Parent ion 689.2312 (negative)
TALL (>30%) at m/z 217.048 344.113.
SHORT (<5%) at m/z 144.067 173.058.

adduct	[2M-H]-
formula	C16H18F3NO4
fragments	144.067 C6H10NO3-
smiles	O=C(O)CC1CN(C(=O)CCc2ccc(C(F)(F)F)cc2)CCO1
instrument	Bruker timsTOF Pro 2
collision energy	20/40/60 eV combined
ccs	246.5
